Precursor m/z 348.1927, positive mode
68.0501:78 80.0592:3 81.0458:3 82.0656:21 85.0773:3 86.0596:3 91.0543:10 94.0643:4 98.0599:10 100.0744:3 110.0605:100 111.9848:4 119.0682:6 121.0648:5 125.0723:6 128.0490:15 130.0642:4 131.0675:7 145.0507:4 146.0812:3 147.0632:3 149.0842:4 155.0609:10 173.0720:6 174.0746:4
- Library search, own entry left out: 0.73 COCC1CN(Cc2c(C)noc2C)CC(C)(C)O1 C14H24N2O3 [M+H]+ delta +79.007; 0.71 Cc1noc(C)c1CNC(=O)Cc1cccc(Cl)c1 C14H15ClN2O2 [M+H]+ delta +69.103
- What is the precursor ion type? [M+H]+
- Neutral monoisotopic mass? 347.1845
- Formulas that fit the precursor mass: C17H30ClNO4 (-2.6 ppm), C18H25N3O4 (+2.6 ppm), C12H26N7O3P (+5.6 ppm), C15H29N3O4S (-7.1 ppm); 35 CHNOPSFCl formulas within 10 ppm
- Composition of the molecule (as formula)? C18H25N3O4
- Write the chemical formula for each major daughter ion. 173.0720 C10H9N2O+; 125.0723 C6H9N2O+; 110.0605 C6H8NO+; 100.0744 C5H10NO+; 98.0599 C5H8NO+; 94.0643 C6H8N+; 82.0656 C5H8N+; 68.0501 C4H6N+
- What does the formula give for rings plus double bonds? 8
- Annotation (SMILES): Cc1noc(C)c1CN(Cc1c(C)noc1C)C(=O)COCC1CC1
- MS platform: Bruker timsTOF Pro 2
- CE: 60 eV
- Collision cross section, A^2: 183.3
